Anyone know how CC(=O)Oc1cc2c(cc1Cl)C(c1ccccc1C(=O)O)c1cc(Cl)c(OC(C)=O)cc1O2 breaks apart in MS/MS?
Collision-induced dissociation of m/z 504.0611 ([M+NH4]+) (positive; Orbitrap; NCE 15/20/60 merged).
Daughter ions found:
385.004:100[C20H11Cl2O4+] 469.025:62[C24H15Cl2O6+] 427.015:55[C22H13Cl2O5+] 504.064:18
